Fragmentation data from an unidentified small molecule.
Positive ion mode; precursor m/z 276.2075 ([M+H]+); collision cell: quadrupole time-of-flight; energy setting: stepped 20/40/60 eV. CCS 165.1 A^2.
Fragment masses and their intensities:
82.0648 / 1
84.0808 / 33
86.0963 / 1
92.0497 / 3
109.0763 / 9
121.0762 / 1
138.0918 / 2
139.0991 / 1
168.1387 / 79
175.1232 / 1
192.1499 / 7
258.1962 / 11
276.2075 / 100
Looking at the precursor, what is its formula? C16H26N3O+. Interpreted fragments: 258.1962 C16H24N3+; 168.1387 C10H18NO+; 84.0808 C5H10N+. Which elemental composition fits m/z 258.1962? C16H24N3+. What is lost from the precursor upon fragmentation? H2O (water) to 258.1962. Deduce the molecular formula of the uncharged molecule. C16H25N3O. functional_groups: amide; aniline nitrogen; pyridine; pyrrolidine. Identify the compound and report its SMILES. CCC(C)C(=O)N1CCCC1CNc1cccc(C)n1.
